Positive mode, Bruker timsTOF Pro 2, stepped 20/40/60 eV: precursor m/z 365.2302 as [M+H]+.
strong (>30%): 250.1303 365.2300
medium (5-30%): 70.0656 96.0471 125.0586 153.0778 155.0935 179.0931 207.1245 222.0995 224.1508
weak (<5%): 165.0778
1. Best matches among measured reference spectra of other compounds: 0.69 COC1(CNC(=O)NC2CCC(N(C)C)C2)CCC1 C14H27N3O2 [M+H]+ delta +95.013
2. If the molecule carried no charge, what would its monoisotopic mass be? 364.2223
3. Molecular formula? C17H28N6O3
4. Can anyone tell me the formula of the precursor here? C17H29N6O3+
5. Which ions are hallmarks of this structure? 70.0656 = pyrrolinium (proline/pyrrolidine immonium)
6. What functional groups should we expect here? tertiary amine; urea; pyrrolidine; pyrimidine
7. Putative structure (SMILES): CN(Cc1cc(=O)[nH]c(N)n1)C1CCN(C(=O)NCC2CCCCO2)C1
